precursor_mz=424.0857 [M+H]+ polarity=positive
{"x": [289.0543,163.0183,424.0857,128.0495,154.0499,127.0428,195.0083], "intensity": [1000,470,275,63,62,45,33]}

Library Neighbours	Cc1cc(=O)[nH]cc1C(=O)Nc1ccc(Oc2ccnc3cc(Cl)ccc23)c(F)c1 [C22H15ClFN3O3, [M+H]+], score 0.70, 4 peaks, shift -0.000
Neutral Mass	423.0786
Formula	C22H15ClFN3O3
Fragments	289.0543 C15H11ClFN2O+, 128.0495 C9H6N+
Smiles	Cc1ccc(C(=O)Nc2ccc(Oc3ccnc4cc(Cl)ccc34)c(F)c2)c(=O)[nH]1
Instrument	Orbitrap ID-X, MSn scans merged into one pseudo-MS2
Collision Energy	merged NCE 20/40/45/60
